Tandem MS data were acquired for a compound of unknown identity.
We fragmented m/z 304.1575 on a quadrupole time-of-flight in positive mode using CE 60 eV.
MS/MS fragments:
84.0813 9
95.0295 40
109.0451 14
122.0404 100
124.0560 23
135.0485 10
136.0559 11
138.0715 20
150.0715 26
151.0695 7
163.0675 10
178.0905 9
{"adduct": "[M+H]+", "neutral_mass": "303.1495", "precursor_ion": "C15H19FN5O+", "fragments": "150.0715 C9H9FN+; 122.0404 C7H5FN+; 95.0295 C6H4F+", "diagnostic_ions": "109.0451 = fluorobenzyl", "formula": "C15H18FN5O", "rdbe": "9", "groups": "amide; aniline nitrogen; benzene ring; piperazine; aryl fluoride", "smiles": "CC(C(=O)N1CCN(c2ccc(F)cc2)CC1)n1cncn1"}
